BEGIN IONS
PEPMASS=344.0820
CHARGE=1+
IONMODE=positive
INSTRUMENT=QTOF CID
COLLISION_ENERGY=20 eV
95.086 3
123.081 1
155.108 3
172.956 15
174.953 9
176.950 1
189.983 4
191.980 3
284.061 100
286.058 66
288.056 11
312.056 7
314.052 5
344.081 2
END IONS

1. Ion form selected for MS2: [M+H]+
2. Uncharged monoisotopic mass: 343.0742
3. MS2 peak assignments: 312.056 C15H16Cl2NO2+; 284.061 C14H16Cl2NO+; 172.956 C7H3Cl2O+
4. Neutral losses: CH4O (methanol) to 312.056
5. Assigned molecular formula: C16H19Cl2NO3
6. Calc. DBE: 7
7. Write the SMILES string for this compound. C1CCCCC(NC(=O)c2cc(Cl)ccc2Cl)(C(=O)OC)C1
